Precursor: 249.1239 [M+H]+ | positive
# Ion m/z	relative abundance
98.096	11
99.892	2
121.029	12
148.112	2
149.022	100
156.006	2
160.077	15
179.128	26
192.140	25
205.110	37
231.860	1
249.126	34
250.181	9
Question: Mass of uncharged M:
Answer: 248.1161
Question: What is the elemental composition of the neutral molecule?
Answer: C13H16N2O3
Question: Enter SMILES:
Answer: CC1CNCCN1C(=O)c1cccc(C(=O)O)c1
Question: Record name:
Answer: 3-[(2R)-2-methylpiperazine-1-carbonyl]benzoic acid
Question: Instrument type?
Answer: Bruker timsTOF Pro 2
Question: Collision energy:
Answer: 20 eV
Question: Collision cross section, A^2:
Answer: 158.5
